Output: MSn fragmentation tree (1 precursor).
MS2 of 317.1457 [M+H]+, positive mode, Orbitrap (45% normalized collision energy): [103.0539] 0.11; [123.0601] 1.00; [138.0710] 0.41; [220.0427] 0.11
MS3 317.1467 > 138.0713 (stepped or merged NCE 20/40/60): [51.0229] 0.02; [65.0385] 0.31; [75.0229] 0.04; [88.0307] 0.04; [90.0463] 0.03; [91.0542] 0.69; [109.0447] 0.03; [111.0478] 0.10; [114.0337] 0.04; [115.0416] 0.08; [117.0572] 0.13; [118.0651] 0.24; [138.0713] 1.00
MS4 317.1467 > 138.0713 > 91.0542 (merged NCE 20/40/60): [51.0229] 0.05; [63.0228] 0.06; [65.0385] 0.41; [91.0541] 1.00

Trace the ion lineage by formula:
C18H19F2N2O+ -(C10H10FNO)-> C8H9FN+ -(CH2FN)-> C7H7+
{"formula": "C18H18F2N2O", "smiles": "CC(C(=O)Nc1ccc2c(c1F)CCNC2)c1ccccc1F"}
